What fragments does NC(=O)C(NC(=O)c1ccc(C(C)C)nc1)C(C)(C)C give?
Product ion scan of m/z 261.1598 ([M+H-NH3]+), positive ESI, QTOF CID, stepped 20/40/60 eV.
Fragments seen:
dominant, over 30%:
79.054 92.051 120.082 233.167
intermediate, 5 to 30%:
77.041 124.100 152.072
